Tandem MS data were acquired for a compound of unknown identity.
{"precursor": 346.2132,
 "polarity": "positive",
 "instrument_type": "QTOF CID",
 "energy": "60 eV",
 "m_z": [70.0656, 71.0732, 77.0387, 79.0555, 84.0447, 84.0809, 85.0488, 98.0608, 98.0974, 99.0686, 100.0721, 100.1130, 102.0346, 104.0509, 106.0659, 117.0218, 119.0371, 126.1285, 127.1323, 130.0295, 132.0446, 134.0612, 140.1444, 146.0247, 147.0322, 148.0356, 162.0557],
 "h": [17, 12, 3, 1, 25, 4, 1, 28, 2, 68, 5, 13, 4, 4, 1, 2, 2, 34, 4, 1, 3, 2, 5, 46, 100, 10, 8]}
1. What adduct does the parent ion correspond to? [M+H]+
2. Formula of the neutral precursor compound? C19H27N3O3
3. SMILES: COc1cc(C#N)ccc1OCC(=O)NCC(C)N1CCC(C)CC1
